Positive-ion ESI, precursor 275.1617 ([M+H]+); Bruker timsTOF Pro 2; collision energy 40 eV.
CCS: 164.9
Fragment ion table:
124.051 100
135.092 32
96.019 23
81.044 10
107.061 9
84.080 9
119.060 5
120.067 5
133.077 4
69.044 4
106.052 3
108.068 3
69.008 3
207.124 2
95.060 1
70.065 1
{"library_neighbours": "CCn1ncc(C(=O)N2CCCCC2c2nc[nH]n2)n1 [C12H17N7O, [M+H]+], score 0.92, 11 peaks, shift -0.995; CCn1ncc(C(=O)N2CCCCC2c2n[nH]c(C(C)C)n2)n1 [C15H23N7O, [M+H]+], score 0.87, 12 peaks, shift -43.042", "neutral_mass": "274.1542", "formula": "C13H18N6O", "diagnostic_ions": "84.080 = tetrahydropyridinium (piperidine type)", "rdbe": "8", "smiles": "CCn1ncc(C(=O)N2CCCCC2c2ncc[nH]2)n1"}
